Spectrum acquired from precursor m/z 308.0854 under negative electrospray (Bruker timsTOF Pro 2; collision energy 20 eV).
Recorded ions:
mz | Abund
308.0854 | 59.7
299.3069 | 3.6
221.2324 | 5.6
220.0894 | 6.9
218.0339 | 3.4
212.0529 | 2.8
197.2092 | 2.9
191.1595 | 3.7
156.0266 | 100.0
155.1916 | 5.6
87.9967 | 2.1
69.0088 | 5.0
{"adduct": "[M-H]-", "formula": "C14H13F2N3O3", "smiles": "c1cc(C(=O)NC2COCC2Oc2cn[nH]c2)cc(F)c1F"}
